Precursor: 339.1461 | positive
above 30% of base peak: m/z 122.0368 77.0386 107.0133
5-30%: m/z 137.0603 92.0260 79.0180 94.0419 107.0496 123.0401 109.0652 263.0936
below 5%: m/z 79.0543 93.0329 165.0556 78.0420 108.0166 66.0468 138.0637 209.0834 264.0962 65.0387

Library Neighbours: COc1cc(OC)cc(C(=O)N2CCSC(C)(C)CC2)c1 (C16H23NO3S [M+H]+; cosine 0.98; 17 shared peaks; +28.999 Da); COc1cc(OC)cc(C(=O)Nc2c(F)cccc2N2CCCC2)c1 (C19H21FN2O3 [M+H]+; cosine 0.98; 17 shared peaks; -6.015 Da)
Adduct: [M+H]+
Formula: C18H18N4O3
Fragments: 137.0603 C8H9O2+, 107.0496 C7H7O+, 77.0386 C6H5+
Diagnostic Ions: 77.0386 = phenyl
Rdbe: 12
Smiles: COc1cc(OC)cc(C(=O)Nc2ccccc2-c2nncn2C)c1
Name: 3,5-dimethoxy-N-[2-(4-methyl-4H-1,2,4-triazol-3-yl)phenyl]benzamide
Instrument: Bruker timsTOF Pro 2
Collision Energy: 60 eV
Ccs: 183.9
